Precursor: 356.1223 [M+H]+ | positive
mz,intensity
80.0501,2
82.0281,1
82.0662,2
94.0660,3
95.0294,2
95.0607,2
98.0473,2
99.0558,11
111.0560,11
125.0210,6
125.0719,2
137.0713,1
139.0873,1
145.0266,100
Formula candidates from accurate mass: C11H14FN9O4 (-0.7 ppm), C19H18FN3OS (-1.2 ppm), C16H16F3N3O3 (+1.8 ppm), C10H18F5N3O5 (-4.6 ppm); 87 CHNOPSFCl formulas within 10 ppm. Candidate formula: C16H16F3N3O3. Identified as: N-[(3S,4S)-4-[(1-methyl-1H-pyrazol-4-yl)oxy]oxolan-3-yl]-2-(2,4,5-trifluorophenyl)acetamide. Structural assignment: Cn1cc(OC2COCC2NC(=O)Cc2cc(F)c(F)cc2F)cn1. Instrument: Bruker timsTOF Pro 2. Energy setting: 60 eV. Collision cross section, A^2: 171.4.
